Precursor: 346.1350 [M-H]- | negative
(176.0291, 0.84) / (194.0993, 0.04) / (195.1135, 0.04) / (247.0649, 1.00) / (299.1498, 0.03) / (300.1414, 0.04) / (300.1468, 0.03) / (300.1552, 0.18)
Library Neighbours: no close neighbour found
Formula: C16H21N5O2S
Precursor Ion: C16H20N5O2S-
Smiles: CC(Sc1nncn1-c1ccccc1)C(=O)NC(=O)NC(C)(C)C
Instrument: Bruker timsTOF Pro 2
Collision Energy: 20 eV
Ccs: 188.0
